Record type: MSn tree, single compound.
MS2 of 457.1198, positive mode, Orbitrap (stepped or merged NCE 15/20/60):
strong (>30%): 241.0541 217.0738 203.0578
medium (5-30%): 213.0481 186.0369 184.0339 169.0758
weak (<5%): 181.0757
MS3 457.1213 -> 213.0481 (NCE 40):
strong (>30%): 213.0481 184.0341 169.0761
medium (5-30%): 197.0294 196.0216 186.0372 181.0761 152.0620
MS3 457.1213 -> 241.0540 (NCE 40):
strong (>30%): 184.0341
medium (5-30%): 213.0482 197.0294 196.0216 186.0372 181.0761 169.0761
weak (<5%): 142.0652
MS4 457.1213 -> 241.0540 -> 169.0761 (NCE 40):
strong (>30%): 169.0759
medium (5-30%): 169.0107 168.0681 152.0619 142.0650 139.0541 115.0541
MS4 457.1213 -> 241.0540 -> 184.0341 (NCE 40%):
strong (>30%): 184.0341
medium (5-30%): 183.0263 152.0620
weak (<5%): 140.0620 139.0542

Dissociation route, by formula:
C21H22ClN6O2S+ -(C9H13ClN4O2)-> C12H9N2S+
C21H22ClN6O2S+ -(C9H13ClN2O2)-> C12H9N4S+
1. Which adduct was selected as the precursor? [M+H]+
2. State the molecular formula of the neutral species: C21H21ClN6O2S
3. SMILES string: CCCCc1nc(Cl)c(C(=O)OC)n1Cc1ccc(-c2ccccc2-c2nn[nH]n2)s1
